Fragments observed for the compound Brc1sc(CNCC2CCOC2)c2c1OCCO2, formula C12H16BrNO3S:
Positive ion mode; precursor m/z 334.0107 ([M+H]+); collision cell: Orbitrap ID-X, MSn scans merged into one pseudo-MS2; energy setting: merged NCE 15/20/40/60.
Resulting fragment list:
53.0386	12
55.0179	3
69.9872	9
73.9820	3
81.0335	6
82.0413	3
97.0106	13
98.0184	4
99.9978	3
109.0284	33
122.8899	19
126.0133	19
148.9055	7
153.0004	7
154.0082	3
176.9005	11
206.9111	4
232.9267	100
